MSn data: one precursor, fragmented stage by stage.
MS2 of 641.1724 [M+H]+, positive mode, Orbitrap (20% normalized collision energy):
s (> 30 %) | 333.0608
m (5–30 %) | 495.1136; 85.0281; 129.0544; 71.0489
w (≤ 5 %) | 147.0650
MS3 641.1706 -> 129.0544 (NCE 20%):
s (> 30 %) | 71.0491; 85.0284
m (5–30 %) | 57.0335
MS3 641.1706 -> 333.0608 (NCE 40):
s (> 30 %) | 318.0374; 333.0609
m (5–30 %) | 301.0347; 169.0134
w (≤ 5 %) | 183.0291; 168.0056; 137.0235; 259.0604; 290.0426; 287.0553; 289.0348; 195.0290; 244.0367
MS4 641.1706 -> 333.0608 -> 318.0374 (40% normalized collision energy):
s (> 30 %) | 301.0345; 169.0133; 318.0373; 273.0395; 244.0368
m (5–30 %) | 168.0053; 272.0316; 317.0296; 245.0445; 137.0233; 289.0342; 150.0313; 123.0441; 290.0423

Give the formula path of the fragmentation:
C28H33O17+ -(C22H24O14)-> C6H9O3+
C28H33O17+ -(C12H20O9)-> C16H13O8+ -(CH3)-> C15H10O8+
What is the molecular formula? C28H32O17. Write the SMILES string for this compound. COc1cc(O)c2c(=O)c(OC3OC(C)C(O)C(O)C3O)c(-c3ccc(O)c(O)c3)oc2c1OC1OC(CO)C(O)C(O)C1O.
